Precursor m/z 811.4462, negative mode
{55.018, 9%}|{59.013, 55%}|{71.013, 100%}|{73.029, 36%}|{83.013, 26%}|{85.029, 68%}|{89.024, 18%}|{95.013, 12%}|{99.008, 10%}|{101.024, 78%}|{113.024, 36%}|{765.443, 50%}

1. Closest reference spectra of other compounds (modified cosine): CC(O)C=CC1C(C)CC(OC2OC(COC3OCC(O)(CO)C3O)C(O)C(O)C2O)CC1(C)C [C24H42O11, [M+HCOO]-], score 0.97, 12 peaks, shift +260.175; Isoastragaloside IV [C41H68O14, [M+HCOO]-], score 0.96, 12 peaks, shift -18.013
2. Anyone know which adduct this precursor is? [M+HCOO]-
3. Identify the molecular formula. C41H66O13
4. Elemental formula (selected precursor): C42H67O15-
5. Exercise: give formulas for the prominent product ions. 765.443 C41H65O13-, 113.024 C5H5O3-, 101.024 C4H5O3-, 85.029 C4H5O2-, 83.013 C4H3O2-, 73.029 C3H5O2-, 71.013 C3H3O2-, 59.013 C2H3O2-
6. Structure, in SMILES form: CC1CCC2(C(=O)O)CCC3(C)C(=CCC4C5(C)CCC(OC6OCC(O)C(O)C6OC6OC(CO)C(O)C(O)C6O)C(C)(C)C5CCC43C)C2C1(C)O
7. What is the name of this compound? Ilexoside D
8. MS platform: Orbitrap ID-X
9. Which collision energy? merged NCE 15/20/60
